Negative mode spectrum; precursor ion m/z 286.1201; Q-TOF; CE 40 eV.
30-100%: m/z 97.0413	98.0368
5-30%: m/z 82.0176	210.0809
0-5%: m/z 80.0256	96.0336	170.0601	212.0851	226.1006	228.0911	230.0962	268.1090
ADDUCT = [M-H]-
PRECURSOR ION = C15H16N3O3-
FRAGMENTS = 230.0962 C12H12N3O2-, 212.0851 C12H10N3O-, 170.0601 C11H8NO-, 97.0413 C4H5N2O-, 96.0336 C4H4N2O-, 82.0176 C3H2N2O-
FORMULA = C15H17N3O3
SMILES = Cc1cc(NC(=O)CNc2cccc3c2CC(O)C3)no1
NAME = 2-[(2-hydroxy-2,3-dihydro-1H-inden-4-yl)amino]-N-(5-methyl-1,2-oxazol-3-yl)acetamide
